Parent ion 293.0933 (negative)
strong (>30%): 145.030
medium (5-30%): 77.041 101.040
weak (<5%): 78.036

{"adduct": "[M-H]-", "formula": "C17H14N2O3", "precursor_ion": "C17H13N2O3-", "smiles": "CC(NC(=O)c1cc(=O)c2ccccc2o1)c1ccncc1", "instrument": "Bruker timsTOF Pro 2", "collision_energy": "40 eV", "ccs": "172.6"}
